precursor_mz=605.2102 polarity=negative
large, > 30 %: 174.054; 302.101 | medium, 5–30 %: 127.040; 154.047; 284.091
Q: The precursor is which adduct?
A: [2M-H]-
Q: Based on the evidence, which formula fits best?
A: C14H16F3NO3
Q: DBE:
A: 6
Q: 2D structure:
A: Cc1ccc(C(F)(F)F)cc1NC(=O)CC(C)(C)C(=O)O
Q: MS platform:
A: Bruker timsTOF Pro 2
Q: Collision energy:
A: 20/40/60 eV combined
Q: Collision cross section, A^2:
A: 234.1
